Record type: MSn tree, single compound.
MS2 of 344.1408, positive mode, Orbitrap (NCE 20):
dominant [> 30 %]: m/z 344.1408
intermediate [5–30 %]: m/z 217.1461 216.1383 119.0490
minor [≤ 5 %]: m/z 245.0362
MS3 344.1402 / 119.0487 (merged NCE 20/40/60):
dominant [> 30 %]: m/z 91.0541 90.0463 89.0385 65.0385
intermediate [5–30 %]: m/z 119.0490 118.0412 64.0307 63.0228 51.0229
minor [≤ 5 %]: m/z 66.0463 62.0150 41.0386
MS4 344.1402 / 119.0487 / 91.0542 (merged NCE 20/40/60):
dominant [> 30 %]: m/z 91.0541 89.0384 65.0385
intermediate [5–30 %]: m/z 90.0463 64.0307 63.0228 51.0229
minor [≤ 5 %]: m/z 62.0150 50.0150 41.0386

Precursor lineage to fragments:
C20H23ClNO2+, minus C12H16ClNO gives C8H7O+, minus CO gives C7H7+
Q: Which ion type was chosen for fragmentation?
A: [M+H]+
Q: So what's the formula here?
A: C20H22ClNO2
Q: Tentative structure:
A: CC1CCCCN1C(=O)c1cccc(COc2ccccc2Cl)c1
